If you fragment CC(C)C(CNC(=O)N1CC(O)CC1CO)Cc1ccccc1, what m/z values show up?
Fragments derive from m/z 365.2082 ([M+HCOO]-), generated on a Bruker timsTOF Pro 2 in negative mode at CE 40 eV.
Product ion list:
86.024,3.6  98.059,11.1  114.055,27.8  116.071,100.0
CCS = 191.1
